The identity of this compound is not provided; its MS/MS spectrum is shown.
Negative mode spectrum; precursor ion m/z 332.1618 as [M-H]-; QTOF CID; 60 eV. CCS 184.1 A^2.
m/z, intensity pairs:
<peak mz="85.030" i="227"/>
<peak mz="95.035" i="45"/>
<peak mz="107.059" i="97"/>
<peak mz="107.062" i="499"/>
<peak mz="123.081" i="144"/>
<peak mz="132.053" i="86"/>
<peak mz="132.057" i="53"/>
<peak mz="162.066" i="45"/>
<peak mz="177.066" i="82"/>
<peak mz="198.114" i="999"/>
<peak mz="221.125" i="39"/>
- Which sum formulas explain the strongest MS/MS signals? 198.114 C10H16NO3-, 162.066 C8H8N3O-, 132.057 C7H6N3-, 123.081 C8H11O-, 107.062 C6H7N2-, 85.030 C4H5O2-
- Assignment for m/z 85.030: C4H5O2-
- For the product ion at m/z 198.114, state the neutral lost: C7H6N2O
- Predicted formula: C17H23N3O4
- Which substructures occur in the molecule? carboxylic acid; amide; piperidine; pyrazole
- Structural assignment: O=C(O)C1CCC(C2CCN(C(=O)c3cc(C4CC4)[nH]n3)CC2)O1
